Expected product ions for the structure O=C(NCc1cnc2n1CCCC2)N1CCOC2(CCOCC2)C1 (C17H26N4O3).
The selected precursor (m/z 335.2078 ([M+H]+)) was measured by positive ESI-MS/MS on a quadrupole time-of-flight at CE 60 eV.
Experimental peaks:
94.053, 3 [C5H6N2+]; 107.061, 4 [C6H7N2+]; 108.082, 2 [C7H10N+]; 118.066, 2 [C8H8N+]; 120.069, 4 [C7H8N2+]; 123.093, 10 [C7H11N2+]; 135.093, 53 [C8H11N2+]; 136.052, 8 [C6H6N3O+]; 178.098, 100 [C9H12N3O+]
CCS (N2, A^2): 186.1
